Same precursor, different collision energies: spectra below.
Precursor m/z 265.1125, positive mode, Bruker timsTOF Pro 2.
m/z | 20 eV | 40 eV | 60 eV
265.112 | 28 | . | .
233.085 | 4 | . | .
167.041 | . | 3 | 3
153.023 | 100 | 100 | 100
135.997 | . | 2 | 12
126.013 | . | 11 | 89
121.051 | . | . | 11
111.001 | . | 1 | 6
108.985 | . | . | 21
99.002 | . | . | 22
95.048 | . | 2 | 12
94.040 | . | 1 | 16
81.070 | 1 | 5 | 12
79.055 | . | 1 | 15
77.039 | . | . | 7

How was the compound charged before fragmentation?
[M+H]+
Note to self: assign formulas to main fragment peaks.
153.023 C5H5N4S+, 135.997 C5H2N3S+, 121.051 C5H5N4+, 95.048 C6H7O+, 81.070 C6H9+, 79.055 C6H7+
What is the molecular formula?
C12H16N4OS
Deduced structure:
S(c1nc2ncncc2[nH]1)C1CCCC(OC)C1
